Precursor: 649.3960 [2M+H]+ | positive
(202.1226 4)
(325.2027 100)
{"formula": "C19H24N4O", "smiles": "Cc1cnc(NCc2ccc(C(=O)N3CCCCC3)cc2)nc1C", "instrument": "Bruker timsTOF Pro 2", "collision_energy": "40 eV", "ccs": "261.8"}
